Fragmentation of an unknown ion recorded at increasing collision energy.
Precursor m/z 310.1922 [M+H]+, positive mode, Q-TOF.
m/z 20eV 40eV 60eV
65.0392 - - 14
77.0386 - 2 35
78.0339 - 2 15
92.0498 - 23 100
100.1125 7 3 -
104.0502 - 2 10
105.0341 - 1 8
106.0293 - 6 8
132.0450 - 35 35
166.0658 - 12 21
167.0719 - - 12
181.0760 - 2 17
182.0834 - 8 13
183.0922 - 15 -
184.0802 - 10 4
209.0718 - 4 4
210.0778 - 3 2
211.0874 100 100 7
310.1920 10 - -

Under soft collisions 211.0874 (C13H11N2O+) leads; under hard collisions 92.0498 (C6H6N+) leads.
FRAGMENTS	211.0874 C13H11N2O+; 183.0922 C12H11N2+; 182.0834 C12H10N2+; 181.0760 C12H9N2+; 167.0719 C12H9N+; 166.0658 C12H8N+; 132.0450 C8H6NO+; 104.0502 C7H6N+
FORMULA	C19H23N3O
SMILES	CN(C(=O)c1ccccc1NCc1cccnc1)C1CCCC1
